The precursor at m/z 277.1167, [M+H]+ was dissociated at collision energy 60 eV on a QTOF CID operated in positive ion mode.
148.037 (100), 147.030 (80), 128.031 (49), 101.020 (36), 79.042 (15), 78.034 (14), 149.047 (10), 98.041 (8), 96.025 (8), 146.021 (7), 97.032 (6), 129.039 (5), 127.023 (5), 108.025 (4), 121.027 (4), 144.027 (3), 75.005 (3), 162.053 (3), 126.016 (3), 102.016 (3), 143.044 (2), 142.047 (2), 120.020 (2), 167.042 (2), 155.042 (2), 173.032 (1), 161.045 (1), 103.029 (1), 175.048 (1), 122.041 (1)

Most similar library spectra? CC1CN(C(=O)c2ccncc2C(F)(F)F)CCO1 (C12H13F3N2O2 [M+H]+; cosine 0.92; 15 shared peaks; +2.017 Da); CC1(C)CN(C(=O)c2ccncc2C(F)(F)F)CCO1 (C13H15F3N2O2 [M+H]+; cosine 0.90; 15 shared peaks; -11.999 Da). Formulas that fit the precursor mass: C10H20F3O3P (-2.9 ppm), C12H15F3N2O2 (+3.1 ppm), C6H18ClFN6O3 (-6.8 ppm); 22 CHNOPSFCl formulas within 10 ppm. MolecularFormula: C12H15F3N2O2. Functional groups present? amide; alcohol; pyridine; trifluoromethyl. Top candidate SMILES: CC(C)C(O)CNC(=O)c1ccncc1C(F)(F)F.
